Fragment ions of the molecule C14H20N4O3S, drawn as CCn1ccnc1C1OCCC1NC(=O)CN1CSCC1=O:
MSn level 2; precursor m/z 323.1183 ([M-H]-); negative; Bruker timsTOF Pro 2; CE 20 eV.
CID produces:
+++ (over 30%) at m/z 254.097, 323.119.
++ (5 to 30%) at m/z 262.106, 262.111.
+ (up to 5%) at m/z 72.976, 116.016.
Collision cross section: 176.5
